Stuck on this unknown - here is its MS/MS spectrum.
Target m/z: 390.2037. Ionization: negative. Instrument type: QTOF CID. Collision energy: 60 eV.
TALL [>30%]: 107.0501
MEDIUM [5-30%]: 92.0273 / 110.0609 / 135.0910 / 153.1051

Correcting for [M+HCOO]-, the parent compound comes out at 390.2037 - 44.9982 = 345.2055 Da.
Taking C19H27N3O3 from the 27 candidates at 10 ppm (+0.7 ppm error, RDBE 8).
Fragment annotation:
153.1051 C8H13N2O-, loss of C12H15NO4
135.0910 C8H11N2-, loss of C12H17NO5
110.0609 C6H8NO-, loss of C14H20N2O4
107.0501 C7H7O-, loss of C13H21N3O4
Substructures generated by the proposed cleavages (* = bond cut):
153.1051 *N1CC2CCCC2(C(N)=O)C1
110.0609 *C1CCCC1(*)C(N)=O
107.0501 *Oc1cccc(C)c1
The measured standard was rac-(3aR,6aR)-N2-[1-(3-methylphenoxy)propan-2-yl]-octahydrocyclopenta[c]pyrrole-2,3a-dicarboxamide (C19H27N3O3), SMILES Cc1cccc(OCC(C)NC(=O)N2CC3CCCC3(C(N)=O)C2)c1.
